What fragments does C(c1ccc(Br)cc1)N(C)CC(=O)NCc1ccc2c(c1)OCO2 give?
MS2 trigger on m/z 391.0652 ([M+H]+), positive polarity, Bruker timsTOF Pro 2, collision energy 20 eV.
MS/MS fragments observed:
strong (>30%): 135.0446 [C8H7O2+] 212.0075 [C9H11BrN+] 391.0652 [C18H20BrN2O3+]
medium (5-30%): 168.9654 [C7H6Br+] 224.0833
weak (<5%): 101.0711 [C4H9N2O+]
Ion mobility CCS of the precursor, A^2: 187.3
